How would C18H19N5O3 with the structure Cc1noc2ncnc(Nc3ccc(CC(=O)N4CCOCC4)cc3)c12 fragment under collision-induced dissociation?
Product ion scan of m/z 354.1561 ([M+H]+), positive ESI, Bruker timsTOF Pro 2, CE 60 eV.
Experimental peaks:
[106.066, 209][C7H8N+] [107.025, 411] [131.062, 497][C8H7N2+] [132.045, 314][C8H6NO+]
[154.053, 277][C10H6N2+] [155.061, 628][C10H7N2+] [169.077, 999][C11H9N2+] [198.067, 251]
CCS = 192.3
